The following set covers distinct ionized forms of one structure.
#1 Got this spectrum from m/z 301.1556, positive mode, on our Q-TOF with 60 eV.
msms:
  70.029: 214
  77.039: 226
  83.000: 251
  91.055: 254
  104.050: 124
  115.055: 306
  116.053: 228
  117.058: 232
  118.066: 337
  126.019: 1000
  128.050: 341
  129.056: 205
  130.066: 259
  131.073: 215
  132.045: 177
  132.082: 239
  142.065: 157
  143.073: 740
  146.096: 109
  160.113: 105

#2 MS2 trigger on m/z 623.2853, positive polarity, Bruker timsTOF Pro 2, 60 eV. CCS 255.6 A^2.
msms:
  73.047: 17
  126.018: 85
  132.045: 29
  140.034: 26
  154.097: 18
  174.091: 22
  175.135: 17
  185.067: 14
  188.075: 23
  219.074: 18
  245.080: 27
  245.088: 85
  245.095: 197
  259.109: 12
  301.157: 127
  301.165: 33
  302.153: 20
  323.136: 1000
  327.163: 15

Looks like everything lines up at 300.1483 from 301.1556 as [M+H]+; 300.1480 from 623.2853 as [2M+Na]+ neutral.
Question: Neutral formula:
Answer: C17H20N2O3
Question: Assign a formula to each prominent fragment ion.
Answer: from the [M+H]+ precursor, 143.073 C10H9N+; 128.050 C9H6N+; 126.019 C5H4NO3+; 118.066 C8H8N+; 115.055 C9H7+
Question: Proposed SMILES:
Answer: COc1cc(C(=O)N2c3ccccc3C(C)(C)CC2C)on1
